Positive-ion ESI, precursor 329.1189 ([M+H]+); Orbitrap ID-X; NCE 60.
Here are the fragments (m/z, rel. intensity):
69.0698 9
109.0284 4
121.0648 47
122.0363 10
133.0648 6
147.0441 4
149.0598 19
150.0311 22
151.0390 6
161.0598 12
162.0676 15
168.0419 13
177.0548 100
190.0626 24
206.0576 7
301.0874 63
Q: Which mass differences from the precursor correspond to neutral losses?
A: C2H4 (ethylene) to 301.0874
Q: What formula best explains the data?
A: C19H17FO4
Q: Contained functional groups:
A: benzene ring, aryl fluoride
Q: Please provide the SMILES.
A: CCOc1ccc2c(=O)c(Oc3ccc(F)cc3)c(C)oc2c1C
